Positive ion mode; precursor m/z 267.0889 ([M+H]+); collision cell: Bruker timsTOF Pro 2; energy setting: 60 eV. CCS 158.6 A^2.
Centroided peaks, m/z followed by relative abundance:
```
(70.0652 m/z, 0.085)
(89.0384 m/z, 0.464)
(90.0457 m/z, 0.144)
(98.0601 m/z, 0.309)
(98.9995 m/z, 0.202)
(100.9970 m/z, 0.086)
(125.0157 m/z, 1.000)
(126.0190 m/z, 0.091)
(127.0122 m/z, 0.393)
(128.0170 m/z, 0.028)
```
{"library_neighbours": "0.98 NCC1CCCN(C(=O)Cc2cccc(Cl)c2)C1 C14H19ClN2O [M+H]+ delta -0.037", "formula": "C13H15ClN2O2", "fragments": "125.0157 C7H6Cl+; 98.0601 C5H8NO+; 89.0384 C7H5+", "rdbe": "7", "groups": "amide; lactam; benzene ring; aryl chloride", "name": "2-(3-chlorophenyl)-N-(3-methyl-2-oxopyrrolidin-3-yl)acetamide", "smiles": "CC1(NC(=O)Cc2cccc(Cl)c2)CCNC1=O"}
